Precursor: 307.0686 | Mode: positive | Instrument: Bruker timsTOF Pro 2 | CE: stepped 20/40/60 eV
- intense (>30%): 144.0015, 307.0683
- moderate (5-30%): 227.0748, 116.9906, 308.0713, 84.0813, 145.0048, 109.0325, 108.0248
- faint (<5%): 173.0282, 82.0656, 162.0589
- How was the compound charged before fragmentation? [M+H]+
- PRECURSOR_FORMULA: C12H17ClFN2O2S+
- What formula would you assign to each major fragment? 227.0748 C11H13ClFN2+, 173.0282 C7H7ClFN2+, 144.0015 C6H4ClFN+, 109.0325 C3H9O2S+, 108.0248 C6H3FN+, 84.0813 C5H10N+, 82.0656 C5H8N+
- Determine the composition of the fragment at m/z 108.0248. C6H3FN+
- Class-specific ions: 84.0813 = tetrahydropyridinium (piperidine type)
- Predicted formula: C12H16ClFN2O2S
- Can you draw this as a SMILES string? CS(=O)(=O)C1CCCN(Cc2c(Cl)ccnc2F)C1
